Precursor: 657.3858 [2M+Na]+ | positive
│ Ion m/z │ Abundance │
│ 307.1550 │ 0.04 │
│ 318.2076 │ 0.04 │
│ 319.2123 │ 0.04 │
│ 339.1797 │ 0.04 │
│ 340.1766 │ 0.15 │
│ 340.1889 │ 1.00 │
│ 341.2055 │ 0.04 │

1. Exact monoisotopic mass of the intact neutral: 317.1991
2. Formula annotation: C19H27NO3
3. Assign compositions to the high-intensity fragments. 340.1889 C19H27NNaO3+
4. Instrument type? Bruker timsTOF Pro 2
5. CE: stepped 20/40/60 eV
6. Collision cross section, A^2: 237.7
